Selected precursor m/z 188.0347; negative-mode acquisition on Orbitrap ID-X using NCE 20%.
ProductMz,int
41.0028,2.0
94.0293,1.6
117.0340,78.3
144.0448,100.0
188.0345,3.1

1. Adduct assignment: [M-H]-
2. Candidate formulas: C5H8ClN5O (+1.3 ppm), C8H9F2NS (-2.1 ppm), C10H7NO3 (-3.3 ppm), C5H7F4NO2 (+3.6 ppm)
3. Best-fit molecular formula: C10H7NO3
4. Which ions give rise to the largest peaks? 144.0448 C9H6NO-
5. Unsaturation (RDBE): 8
6. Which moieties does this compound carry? carboxylic acid; benzene ring
7. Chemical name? 4-Phenyloxazole-5-carboxylic acid
8. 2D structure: O=C(O)c1ocnc1-c1ccccc1
